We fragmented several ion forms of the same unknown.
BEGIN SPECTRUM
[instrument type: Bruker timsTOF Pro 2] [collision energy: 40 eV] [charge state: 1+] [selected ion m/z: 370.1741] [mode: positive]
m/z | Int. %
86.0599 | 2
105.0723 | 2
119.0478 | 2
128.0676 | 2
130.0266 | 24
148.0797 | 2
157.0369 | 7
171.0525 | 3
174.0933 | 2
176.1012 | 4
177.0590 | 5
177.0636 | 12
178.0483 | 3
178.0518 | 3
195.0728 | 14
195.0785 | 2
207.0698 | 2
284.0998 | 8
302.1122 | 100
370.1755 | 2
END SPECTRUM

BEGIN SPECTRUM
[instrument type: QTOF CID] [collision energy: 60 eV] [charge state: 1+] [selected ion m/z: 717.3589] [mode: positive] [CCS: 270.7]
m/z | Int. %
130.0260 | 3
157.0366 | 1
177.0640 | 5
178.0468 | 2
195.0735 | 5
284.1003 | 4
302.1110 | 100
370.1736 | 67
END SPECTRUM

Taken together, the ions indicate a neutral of 347.1849 from 370.1741 as [M+Na]+; 347.1848 from 717.3589 as [2M+Na]+.
{"formula": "C18H25N3O4", "fragments": "from the [2M+Na]+ precursor, 370.1736 C18H25N3NaO4+, 302.1110 C13H17N3NaO4+, 284.1003 C13H15N3NaO3+, 195.0735 C7H12N2NaO3+, 177.0640 C7H10N2NaO2+", "smiles": "O(c1ncccc1CNC(=O)C1COCCN1C(C)=O)C1CCCC1"}
